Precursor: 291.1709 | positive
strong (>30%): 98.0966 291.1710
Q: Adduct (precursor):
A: [M+H]+
Q: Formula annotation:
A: C16H22N2O3
Q: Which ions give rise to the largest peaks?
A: 98.0966 C6H12N+
Q: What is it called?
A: methyl 4-methyl-3-[2-(piperidin-1-yl)acetamido]benzoate
Q: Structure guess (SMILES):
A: COC(=O)c1ccc(C)c(NC(=O)CN2CCCCC2)c1
Q: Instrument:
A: Bruker timsTOF Pro 2
Q: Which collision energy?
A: 20 eV
Q: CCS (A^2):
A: 174.3
